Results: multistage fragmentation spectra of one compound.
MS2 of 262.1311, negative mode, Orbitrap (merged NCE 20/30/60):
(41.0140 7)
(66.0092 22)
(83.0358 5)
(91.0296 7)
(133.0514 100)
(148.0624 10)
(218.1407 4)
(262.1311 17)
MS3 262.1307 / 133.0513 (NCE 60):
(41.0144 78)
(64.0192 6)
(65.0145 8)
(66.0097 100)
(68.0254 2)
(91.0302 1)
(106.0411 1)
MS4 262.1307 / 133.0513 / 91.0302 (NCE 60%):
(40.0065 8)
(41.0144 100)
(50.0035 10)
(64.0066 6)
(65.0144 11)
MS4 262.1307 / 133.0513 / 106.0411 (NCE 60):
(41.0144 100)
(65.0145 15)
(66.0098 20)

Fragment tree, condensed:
C12H16N5O2-, minus C6H11NO2 gives C6H5N4-, minus CH2N2 gives C5H3N2-
C12H16N5O2-, minus C6H11NO2 gives C6H5N4-, minus CHN gives C5H4N3-
How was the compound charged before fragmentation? [M-H]-. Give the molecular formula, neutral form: C12H17N5O2. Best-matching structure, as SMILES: CCCCC(Nc1cc(C)nc2ncnn12)C(=O)O.
